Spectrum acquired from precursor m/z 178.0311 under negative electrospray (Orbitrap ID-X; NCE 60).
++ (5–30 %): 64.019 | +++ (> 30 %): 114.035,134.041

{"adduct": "[M-H]-", "neutral_mass": "179.0383", "candidate_formulas": "C9H6FNO2 (+0.7 ppm)", "formula": "C9H6FNO2", "fragments": "134.041 C8H5FN-, 114.035 C8H4N-", "smiles": "O=C(O)c1cc2ccc(F)cc2[nH]1", "name": "6-Fluoroindole-2-carboxylic acid"}
